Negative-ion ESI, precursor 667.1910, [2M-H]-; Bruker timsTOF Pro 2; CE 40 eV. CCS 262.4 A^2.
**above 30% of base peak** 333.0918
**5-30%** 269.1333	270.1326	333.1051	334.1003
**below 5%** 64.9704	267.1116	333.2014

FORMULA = C16H18N2O4S
FRAGMENTS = 64.9704 HO2S-
RDBE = 9
GROUPS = amide; sulfone; benzene ring
SMILES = c1(C2CC2)nc2ccc(NC(=O)CC3CCS(=O)(=O)C3)cc2o1
